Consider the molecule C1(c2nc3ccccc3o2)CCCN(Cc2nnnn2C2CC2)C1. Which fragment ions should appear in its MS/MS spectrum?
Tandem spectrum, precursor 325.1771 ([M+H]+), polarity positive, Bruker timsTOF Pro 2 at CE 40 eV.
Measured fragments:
m/z | Abundance
:-: | :-:
215.119 | 100
146.061 | 76
172.076 | 34
96.082 | 11
186.092 | 3
